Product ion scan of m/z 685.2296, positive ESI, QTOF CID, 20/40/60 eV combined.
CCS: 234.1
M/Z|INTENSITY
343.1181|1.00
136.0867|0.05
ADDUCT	[2M+H]+
FORMULA	C15H14F4N4O
FRAGMENTS	343.1181 C15H15F4N4O+, 136.0867 C7H10N3+
GROUPS	amide; benzene ring; trifluoromethyl; aryl fluoride
SMILES	O=C(NCc1nnc2n1CCCC2)c1ccc(C(F)(F)F)c(F)c1
NAME	3-fluoro-N-({5H,6H,7H,8H-[1,2,4]triazolo[4,3-a]pyridin-3-yl}methyl)-4-(trifluoromethyl)benzamide
